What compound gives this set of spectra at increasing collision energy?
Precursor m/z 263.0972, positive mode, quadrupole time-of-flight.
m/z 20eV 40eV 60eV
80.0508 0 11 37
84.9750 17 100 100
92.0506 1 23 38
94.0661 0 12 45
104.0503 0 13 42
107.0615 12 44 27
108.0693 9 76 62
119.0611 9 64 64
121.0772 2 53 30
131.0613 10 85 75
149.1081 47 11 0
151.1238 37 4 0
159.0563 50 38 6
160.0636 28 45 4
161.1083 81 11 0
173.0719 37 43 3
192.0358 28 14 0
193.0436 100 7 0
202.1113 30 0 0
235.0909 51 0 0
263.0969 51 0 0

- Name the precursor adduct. [M+H]+
- Which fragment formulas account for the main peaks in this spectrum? 161.1083 C10H13N2+, 160.0636 C9H8N2O+, 159.0563 C9H7N2O+, 151.1238 C9H15N2+, 149.1081 C9H13N2+, 131.0613 C8H7N2+, 121.0772 C7H9N2+, 119.0611 C7H7N2+
- Formula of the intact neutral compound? C12H14N4OS
- Resolved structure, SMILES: CCCNc1ccccc1NC(=O)c1csnn1
